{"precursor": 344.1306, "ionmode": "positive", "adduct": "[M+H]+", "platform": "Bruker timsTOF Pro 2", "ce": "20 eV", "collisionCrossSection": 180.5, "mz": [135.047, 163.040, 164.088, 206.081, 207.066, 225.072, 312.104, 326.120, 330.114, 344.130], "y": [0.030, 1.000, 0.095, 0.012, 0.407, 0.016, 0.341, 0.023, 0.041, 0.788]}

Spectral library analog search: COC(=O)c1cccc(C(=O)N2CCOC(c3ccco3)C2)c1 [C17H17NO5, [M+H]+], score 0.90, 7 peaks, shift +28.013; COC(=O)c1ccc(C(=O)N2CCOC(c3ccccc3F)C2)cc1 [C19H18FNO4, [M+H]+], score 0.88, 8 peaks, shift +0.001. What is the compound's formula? C19H18FNO4. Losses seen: CH4O (methanol) to 312.104. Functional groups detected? ester; amide; methoxy; benzene ring; morpholine; aryl fluoride. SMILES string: COC(=O)c1cccc(C(=O)N2CCOC(c3ccccc3F)C2)c1.
